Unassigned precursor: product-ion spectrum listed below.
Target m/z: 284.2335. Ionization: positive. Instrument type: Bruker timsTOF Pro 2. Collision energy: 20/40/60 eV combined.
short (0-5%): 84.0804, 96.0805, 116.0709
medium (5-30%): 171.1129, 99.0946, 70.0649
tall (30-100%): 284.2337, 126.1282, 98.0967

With [M+H]+ as the ion type, we get M = 284.2335 - 1.0073 = 283.2262.
10 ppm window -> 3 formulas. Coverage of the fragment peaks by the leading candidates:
C15H29N3O2 +0.9 ppm, 93%
C8H26FN9O +6.3 ppm, 10%
C13H28F3N3 +9.5 ppm, 0%
C15H29N3O2 is favoured by the fragmentation data (+0.9 ppm; RDBE 3).
Reading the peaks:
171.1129 C8H15N2O2+, loss of C7H15N
126.1282 C8H16N+, loss of C7H14N2O2
98.0967 C6H12N+, loss of C9H18N2O2
70.0649 C4H8N+, loss of C11H22N2O2
Substructures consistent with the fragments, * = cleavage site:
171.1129 *CN1CCN(C(=O)C(C)O)CC1
126.1282 *CCC1CCCCN1C
98.0967 *C1CCCCN1C
70.0649 *CCCN(*)C
Hence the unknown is CC(O)C(=O)N1CCN(CCC2CCCCN2C)CC1, corresponding to C15H29N3O2.
